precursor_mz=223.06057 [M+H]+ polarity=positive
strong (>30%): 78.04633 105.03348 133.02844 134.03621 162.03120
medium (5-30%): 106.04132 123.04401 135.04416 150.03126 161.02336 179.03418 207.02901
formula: C11H10O5
class: Coumarins and derivatives / Hydroxycoumarins
np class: Shikimates and Phenylpropanoids > Coumarins
name: Isofraxidin
smiles: COc1cc2ccc(=O)oc2c(OC)c1O
instrument: Orbitrap ID-X
collision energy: NCE 60%
